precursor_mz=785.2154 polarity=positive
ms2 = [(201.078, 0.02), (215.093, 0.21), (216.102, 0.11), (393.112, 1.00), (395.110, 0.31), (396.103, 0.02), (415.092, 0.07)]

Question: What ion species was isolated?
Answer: [2M+H]+
Question: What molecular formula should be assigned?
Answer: C21H17ClN4O2
Question: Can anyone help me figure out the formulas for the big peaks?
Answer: 215.093 C11H11N4O+
Question: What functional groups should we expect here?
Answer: amide; benzene ring; aryl chloride
Question: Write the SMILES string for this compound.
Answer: Cn1cnnc1-c1cccc(NC(=O)COc2ccc(Cl)c3ccccc23)c1
Question: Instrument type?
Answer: Bruker timsTOF Pro 2
Question: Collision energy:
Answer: stepped 20/40/60 eV
Question: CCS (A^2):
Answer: 267.4
